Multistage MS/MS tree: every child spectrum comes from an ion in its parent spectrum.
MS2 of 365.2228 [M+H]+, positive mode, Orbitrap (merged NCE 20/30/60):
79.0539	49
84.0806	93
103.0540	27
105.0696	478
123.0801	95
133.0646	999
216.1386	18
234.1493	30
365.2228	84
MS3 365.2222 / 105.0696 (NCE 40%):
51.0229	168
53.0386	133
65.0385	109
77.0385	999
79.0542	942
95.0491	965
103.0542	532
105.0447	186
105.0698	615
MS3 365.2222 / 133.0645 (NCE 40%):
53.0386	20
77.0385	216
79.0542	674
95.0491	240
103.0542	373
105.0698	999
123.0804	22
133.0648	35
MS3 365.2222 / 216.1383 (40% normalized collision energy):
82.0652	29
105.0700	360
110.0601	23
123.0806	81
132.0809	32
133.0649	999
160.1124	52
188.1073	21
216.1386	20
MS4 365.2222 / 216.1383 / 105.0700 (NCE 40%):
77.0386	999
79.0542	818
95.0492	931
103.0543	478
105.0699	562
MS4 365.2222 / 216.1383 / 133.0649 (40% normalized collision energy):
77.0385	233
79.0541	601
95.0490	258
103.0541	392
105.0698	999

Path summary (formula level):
C23H29N2O2+, minus C15H20N2O2 gives C8H9+
C23H29N2O2+, minus C14H20N2O gives C9H9O+
C23H29N2O2+, minus C9H11NO gives C14H18NO+, minus C6H9NO gives C8H9+
C23H29N2O2+, minus C9H11NO gives C14H18NO+, minus C5H9N gives C9H9O+
{"formula": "C23H28N2O2", "smiles": "Cc1cccc(C(=O)NC2(C)CCN(C(=O)c3cccc(C)c3C)C2)c1C", "name": "N-[1-(2,3-dimethylbenzoyl)-3-methylpyrrolidin-3-yl]-2,3-dimethylbenzamide"}
